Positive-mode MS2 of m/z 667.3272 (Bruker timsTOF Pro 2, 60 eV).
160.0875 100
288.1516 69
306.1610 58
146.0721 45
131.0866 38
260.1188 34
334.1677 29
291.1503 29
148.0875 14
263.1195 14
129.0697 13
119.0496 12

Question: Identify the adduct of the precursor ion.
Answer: [2M+H]+
Question: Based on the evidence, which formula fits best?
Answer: C19H19N5O
Question: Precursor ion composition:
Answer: C38H39N10O2+
Question: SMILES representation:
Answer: Cc1ccc(-n2nnnc2N2CCC3(C2)OCc2ccccc23)cc1
